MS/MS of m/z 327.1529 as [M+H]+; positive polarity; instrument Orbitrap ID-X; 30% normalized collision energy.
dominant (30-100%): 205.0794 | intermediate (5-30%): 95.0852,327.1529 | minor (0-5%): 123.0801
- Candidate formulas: C13H21F3N2O4 (+0.9 ppm), C19H22N2OS (+1.0 ppm), C17H24FO3P (+2.8 ppm), C11H26N4O3S2 (+3.0 ppm), C18H27ClOS (-4.6 ppm); 21 CHNOPSFCl formulas within 5 ppm
- Based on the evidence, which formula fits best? C19H22N2OS
- Label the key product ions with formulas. 205.0794 C11H13N2S+; 95.0852 C7H11+
- Structure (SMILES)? CCc1ccc(-c2csc(NC(=O)C3CC4CCC3C4)n2)cc1
